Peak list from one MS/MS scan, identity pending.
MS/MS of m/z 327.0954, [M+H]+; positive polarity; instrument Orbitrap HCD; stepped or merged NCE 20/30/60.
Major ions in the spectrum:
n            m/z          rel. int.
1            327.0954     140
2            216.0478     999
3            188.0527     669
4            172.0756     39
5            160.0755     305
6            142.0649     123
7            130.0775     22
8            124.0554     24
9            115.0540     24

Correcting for [M+H]+, the parent compound comes out at 327.0954 - 1.0073 = 326.0881 Da.
formula_candidates=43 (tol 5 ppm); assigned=C18H15FN2OS; error=-2.4 ppm; rdbe=12
Identify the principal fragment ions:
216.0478 C12H10NOS+, loss of C6H6FN
188.0527 C11H10NS+, loss of C7H6FNO
142.0649 C10H8N+, loss of C8H8FNOS
Which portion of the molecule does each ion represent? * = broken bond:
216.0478 *C(=O)CSc1cc(C)c2ccccc2n1
188.0527 *CSc1cc(C)c2ccccc2n1
142.0649 *c1cc(C)c2ccccc2n1
Record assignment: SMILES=Cc1cc(SCC(=O)Nc2ccccc2F)nc2ccccc12; formula=C18H15FN2OS
